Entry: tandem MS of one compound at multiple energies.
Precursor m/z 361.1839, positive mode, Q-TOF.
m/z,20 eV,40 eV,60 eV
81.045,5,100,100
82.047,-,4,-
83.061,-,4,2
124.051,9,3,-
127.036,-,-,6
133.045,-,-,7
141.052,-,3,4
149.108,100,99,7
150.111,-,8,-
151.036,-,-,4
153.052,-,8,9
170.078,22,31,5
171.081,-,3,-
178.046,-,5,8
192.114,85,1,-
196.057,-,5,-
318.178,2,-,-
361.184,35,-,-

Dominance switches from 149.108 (C9H13N2+) to 81.045 (C4H5N2+) across the collision energy range.
1. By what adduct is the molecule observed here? [M+H]+
2. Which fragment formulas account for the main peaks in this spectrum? 192.114 C10H14N3O+; 170.078 C9H10F2N+; 149.108 C9H13N2+; 81.045 C4H5N2+
3. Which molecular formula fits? C19H22F2N4O
4. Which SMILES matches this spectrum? O=C(NCc1ccn(C2CCCC2)n1)N1CCc2c(F)cc(F)cc2C1
